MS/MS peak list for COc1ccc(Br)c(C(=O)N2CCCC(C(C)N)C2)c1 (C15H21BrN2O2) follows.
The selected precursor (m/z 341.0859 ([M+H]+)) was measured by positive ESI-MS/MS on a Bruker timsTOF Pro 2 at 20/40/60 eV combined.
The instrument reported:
78.0468 62 C6H6+
154.9498 110 C6H4Br+
156.9651 20 C6H6Br+
169.9367 191 C6H3BrO+
184.9604 196 C7H6BrO+
212.9556 999 C8H6BrO2+
324.0609 333 C15H19BrNO2+
341.0863 365 C15H22BrN2O2+
CCS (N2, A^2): 168.7
